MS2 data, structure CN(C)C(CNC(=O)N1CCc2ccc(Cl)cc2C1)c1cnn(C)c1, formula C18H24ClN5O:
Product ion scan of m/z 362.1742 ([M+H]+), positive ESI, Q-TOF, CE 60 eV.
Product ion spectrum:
strong (>30%): 116.0623 [C9H8+] 141.0575 [C10H7N+] 159.0683 176.0264 [C10H7ClN+]
medium (5-30%): 115.0545 [C9H7+] 130.0653 [C9H8N+] 132.0570 140.0497 [C10H6N+] 151.0311 [C9H8Cl+] 194.0372 [C10H9ClNO+]
Ion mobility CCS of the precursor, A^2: 193.6
